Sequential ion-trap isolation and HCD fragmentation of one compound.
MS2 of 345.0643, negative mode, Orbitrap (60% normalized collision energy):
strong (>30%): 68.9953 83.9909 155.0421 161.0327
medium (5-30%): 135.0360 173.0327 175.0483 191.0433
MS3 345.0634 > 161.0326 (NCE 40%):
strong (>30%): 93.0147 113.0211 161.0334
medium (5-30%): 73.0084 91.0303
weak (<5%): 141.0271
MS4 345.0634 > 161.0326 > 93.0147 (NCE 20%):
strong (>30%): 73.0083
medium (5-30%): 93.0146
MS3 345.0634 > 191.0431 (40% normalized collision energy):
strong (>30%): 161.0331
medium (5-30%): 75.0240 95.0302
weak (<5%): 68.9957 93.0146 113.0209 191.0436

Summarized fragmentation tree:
C13H12F3N4O2S- -(C7H8N2O2S)-> C6H4F3N2-
Which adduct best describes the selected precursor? [M-H]-
Top-ranked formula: C13H13F3N4O2S
Chemical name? N-[(1,3-thiazol-2-yl)methyl]-2-[3-(trifluoromethyl)-1H,4H,6H,7H-pyrano[4,3-c]pyrazol-1-yl]acetamide
Predicted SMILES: O=C(Cn1nc(C(F)(F)F)c2c1CCOC2)NCc1nccs1
